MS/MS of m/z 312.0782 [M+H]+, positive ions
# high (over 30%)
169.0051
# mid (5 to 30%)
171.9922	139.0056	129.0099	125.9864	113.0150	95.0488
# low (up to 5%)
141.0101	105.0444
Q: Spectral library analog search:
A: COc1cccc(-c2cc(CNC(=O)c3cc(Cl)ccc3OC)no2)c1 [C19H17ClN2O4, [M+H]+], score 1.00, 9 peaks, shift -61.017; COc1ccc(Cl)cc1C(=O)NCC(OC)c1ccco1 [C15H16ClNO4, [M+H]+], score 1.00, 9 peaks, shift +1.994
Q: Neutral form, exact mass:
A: 311.0713
Q: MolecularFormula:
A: C18H14ClNO2
Q: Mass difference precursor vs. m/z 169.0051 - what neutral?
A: C10H9N
Q: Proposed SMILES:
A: COc1ccc(Cl)cc1C(=O)Nc1ccc2ccccc2c1
Q: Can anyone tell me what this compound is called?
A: 5-chloro-2-methoxy-N-(2-naphthyl)benzamide
Q: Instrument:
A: Orbitrap ID-X
Q: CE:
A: NCE 60%
